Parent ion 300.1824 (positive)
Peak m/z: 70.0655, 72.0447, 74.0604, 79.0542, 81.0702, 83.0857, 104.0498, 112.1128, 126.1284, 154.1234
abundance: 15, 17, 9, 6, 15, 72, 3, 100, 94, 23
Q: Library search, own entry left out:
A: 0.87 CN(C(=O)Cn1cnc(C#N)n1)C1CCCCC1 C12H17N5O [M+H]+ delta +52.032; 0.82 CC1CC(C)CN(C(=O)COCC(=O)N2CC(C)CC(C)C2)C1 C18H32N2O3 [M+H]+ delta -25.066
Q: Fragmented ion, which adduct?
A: [M+H]+
Q: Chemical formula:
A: C16H21N5O
Q: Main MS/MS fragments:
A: 154.1234 C9H16NO+, 126.1284 C8H16N+, 112.1128 C7H14N+, 83.0857 C6H11+, 81.0702 C6H9+, 74.0604 C3H8NO+, 72.0447 C3H6NO+, 70.0655 C4H8N+
Q: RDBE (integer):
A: 9
Q: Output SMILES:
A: CN(C(=O)Cn1nnc(-c2ccccc2)n1)C1CCCCC1
Q: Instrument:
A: Bruker timsTOF Pro 2
Q: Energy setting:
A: 40 eV
Q: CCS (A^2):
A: 179.3
